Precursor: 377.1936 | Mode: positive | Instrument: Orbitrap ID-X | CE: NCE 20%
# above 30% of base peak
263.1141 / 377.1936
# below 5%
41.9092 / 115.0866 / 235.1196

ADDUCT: [M+H]+
CANDIDATE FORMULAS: C17H24N6O4 (+1.1 ppm), C13H28F3N4O3P (+3.2 ppm), C15H29N4O5P (-3.3 ppm), C16H29ClN4O4 (-3.7 ppm), C11H25N10O3P (+3.9 ppm); 36 CHNOPSFCl formulas within 5 ppm
FORMULA: C17H24N6O4
GROUPS: amide; lactam; pyrrolidine; imidazole
NAME: L-Prolinamide,5-oxo-L-prolyl-3-methyl-L-histidyl-
SMILES: Cn1cncc1CC(NC(=O)C1CCC(=O)N1)C(=O)N1CCCC1C(N)=O
